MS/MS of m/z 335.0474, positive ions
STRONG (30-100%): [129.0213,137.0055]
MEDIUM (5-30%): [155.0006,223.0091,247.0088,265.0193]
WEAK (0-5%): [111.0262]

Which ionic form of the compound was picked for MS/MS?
[M+H]+
Neutral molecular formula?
C13H11ClN6OS
Structure, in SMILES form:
O=C(CC(c1ccsc1)n1cnnn1)Nc1ccc(Cl)cn1
MS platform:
Orbitrap ID-X
Energy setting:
NCE 30
